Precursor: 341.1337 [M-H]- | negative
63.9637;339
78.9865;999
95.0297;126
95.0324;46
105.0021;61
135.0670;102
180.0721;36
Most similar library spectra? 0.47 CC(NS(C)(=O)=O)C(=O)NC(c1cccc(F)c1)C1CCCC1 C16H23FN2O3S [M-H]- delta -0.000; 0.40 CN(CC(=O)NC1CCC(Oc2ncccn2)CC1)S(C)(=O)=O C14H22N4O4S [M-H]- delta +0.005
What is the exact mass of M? 342.1413
Best-fit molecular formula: C16H23FN2O3S
Which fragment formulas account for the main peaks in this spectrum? 105.0021 C3H5O2S-, 95.0297 C6H4F-, 78.9865 CH3O2S-, 63.9637 O2S-
Compound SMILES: CC(C)C(NC(=O)CN1CCS(=O)(=O)CC1)c1ccc(F)cc1
Which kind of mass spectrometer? Bruker timsTOF Pro 2
Which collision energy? 60 eV
Collision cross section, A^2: 178.2
